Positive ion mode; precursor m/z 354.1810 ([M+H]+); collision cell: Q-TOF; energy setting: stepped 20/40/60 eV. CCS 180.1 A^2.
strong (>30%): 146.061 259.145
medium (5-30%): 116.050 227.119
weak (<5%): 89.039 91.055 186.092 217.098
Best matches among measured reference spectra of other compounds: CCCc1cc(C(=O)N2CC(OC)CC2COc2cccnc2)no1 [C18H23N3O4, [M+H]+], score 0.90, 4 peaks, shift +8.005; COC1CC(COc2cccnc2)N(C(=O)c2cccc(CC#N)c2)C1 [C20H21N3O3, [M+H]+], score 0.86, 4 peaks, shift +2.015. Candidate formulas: C20H23N3O3 (-0.6 ppm), C17H24FN3O4 (-3.9 ppm), C13H28FN5OS2 (+5.1 ppm); 47 CHNOPSFCl formulas within 10 ppm. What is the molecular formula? C20H23N3O3. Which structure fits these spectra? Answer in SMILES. COc1cc(CN2CC(OC)CC2COc2cccnc2)ccc1C#N.
